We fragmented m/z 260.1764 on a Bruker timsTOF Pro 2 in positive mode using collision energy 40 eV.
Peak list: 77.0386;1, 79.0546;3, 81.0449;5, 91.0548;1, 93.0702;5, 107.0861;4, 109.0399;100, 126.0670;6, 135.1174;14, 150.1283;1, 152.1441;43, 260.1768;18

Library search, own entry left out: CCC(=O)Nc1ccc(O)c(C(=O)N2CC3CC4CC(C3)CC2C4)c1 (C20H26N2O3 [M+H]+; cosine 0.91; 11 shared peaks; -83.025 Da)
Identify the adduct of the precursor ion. [M+H]+
Formula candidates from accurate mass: C12H22FN3O2 (-1.9 ppm), C15H21N3O (+2.6 ppm), C8H18FN9 (+8.5 ppm); 6 CHNOPSFCl formulas within 10 ppm
What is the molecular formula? C15H21N3O
m/z 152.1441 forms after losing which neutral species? C5H4N2O
Which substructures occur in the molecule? amide; imidazole
Candidate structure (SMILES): Cc1nc(C(=O)N2CC3CC4CC(C3)CC2C4)c[nH]1
